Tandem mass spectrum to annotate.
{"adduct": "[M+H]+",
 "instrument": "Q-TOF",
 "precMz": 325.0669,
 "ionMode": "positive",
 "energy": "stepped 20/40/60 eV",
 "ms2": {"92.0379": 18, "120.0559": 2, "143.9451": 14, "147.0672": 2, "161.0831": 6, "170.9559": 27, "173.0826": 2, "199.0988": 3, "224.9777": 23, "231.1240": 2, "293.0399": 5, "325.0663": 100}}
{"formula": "C13H17BrN4O", "smiles": "n1nc2ccc(Br)cn2c1N1CCC(C)(OC)CC1"}
